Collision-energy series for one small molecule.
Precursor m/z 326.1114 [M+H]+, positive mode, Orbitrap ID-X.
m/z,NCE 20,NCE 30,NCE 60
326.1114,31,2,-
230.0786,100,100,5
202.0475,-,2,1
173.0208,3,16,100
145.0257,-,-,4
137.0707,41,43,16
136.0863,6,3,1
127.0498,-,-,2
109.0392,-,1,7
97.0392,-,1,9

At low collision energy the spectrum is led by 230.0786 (C11H11F3NO+); at high energy, 173.0208 (C8H4F3O+) takes over.
Assigned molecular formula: C15H14F3N3O2. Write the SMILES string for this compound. O=C(NCCCn1ncccc1=O)c1ccc(C(F)(F)F)cc1.
